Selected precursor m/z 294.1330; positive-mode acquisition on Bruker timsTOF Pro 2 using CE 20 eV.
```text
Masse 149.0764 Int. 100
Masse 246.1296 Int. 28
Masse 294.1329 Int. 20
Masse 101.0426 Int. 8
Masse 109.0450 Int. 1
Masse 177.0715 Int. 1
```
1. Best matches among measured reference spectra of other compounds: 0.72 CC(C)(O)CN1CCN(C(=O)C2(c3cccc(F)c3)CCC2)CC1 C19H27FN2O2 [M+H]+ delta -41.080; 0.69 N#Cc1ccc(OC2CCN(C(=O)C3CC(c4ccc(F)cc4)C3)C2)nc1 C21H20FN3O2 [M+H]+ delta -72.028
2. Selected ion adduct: [M+H-H2O]+
3. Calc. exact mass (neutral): 311.1355
4. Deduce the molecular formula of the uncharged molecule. C16H22FNO2S
5. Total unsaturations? 6
6. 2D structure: CSCC(C)(O)CNC(=O)C1(c2cccc(F)c2)CCC1
7. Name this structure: 1-(3-fluorophenyl)-N-[2-hydroxy-2-methyl-3-(methylsulfanyl)propyl]cyclobutane-1-carboxamide
